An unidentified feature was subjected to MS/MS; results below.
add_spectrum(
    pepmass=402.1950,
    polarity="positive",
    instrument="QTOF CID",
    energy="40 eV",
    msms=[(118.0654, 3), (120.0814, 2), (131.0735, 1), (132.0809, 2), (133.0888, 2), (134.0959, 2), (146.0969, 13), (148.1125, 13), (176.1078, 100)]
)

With [M+H]+ as the ion type, we get M = 402.1950 - 1.0073 = 401.1877.
82 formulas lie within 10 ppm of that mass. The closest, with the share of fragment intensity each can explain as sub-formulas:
C15H28ClN9S +0.1 ppm, 99%
C22H28ClN3O2 +1.8 ppm, 99%
C17H29Cl2N7 +3.9 ppm, 99%
Explained-intensity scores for C22H28ClN3O2 and C17H29Cl2N7 are indistinguishable; the molecular formula is C22H28ClN3O2 (+1.8 ppm, RDBE 10).
Subformula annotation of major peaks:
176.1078 C11H14NO+, loss of C11H15ClN2O
148.1125 C10H14N+, loss of C12H15ClN2O2
146.0969 C10H12N+, loss of C12H17ClN2O2
118.0654 C8H8N+, loss of C14H21ClN2O2
Fragment-to-structure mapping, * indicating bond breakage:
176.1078 *Cc1ccccc1N1CCOCC1
148.1125 *CCN(C)Cc1ccccc1*
146.0969 *CCN(C)Cc1ccccc1*
118.0654 *c1ccccc1CN(*)C
All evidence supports C22H28ClN3O2 with the connectivity C1COCCN1c1ccccc1CN(C)CCC(=O)NCc1ccccc1Cl.
